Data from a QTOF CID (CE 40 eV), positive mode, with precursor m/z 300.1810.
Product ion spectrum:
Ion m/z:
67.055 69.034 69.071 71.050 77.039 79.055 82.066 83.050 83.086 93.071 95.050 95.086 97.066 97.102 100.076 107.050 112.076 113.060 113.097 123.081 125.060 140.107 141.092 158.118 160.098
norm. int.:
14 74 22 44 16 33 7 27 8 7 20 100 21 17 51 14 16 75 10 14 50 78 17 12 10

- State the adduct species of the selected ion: [M+H]+
- Proposed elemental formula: C15H25NO5
- Can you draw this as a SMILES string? O1CCC(C(=O)NC2(CC(=O)O)CCOCC2)C1C(C)C
